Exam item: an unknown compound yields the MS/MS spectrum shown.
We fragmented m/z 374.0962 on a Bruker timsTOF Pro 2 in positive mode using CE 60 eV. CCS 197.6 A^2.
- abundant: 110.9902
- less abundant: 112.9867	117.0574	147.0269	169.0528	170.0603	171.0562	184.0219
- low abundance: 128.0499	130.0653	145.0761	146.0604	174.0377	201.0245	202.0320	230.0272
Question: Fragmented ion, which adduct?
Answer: [M+H]+
Question: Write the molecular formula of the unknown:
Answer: C21H15N3O2S
Question: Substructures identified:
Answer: amide; benzene ring; pyridine; thiophene
Question: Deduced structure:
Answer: O=C(Nc1cnc2ccccc2c1)c1cccc(NC(=O)c2cccs2)c1
